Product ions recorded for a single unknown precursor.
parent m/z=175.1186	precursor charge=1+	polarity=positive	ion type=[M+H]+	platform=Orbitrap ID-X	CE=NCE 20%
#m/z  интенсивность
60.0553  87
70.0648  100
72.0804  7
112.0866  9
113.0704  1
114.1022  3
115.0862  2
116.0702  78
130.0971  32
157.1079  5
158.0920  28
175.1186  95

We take [M+H]+, so the intact neutral weighs 175.1186 - 1.0073 = 174.1113 Da.
No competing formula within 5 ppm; C6H14N4O2 fits at -2.0 ppm with RDBE 2.
Peak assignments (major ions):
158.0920 C6H12N3O2+, loss of ammonia (H3N)
130.0971 C5H12N3O+, loss of CH3NO
116.0702 C5H10NO2+, loss of CH5N3
70.0648 C4H8N+, loss of C2H7N3O2
60.0553 CH6N3+, loss of C5H9NO2
The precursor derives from Arginine (C6H14N4O2), SMILES C(N)(CCCN=C(N)N)C(=O)O.
Pathway/superclass/class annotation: Amino acids and Peptides > Small peptides > Aminoacids
